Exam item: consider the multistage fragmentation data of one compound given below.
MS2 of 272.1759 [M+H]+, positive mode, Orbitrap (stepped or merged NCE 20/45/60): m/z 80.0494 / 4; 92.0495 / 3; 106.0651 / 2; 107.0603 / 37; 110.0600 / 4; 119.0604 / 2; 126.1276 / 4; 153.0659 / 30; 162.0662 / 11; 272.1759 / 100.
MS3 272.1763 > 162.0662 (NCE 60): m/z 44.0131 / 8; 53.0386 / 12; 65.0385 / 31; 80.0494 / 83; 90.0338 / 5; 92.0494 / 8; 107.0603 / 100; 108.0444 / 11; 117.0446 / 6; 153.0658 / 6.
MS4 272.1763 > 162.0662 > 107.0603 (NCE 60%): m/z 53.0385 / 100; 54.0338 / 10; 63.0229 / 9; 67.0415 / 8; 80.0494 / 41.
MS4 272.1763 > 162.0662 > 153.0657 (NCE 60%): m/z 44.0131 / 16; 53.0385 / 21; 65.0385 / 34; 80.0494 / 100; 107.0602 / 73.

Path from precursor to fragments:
C16H22N3O+ -(C8H14)-> C8H8N3O+ -(C2HNO)-> C6H7N2+
formula	C16H21N3O
smiles	c1c(C(=O)NC2CCC(C)(C)CC2)ccc2cncn12
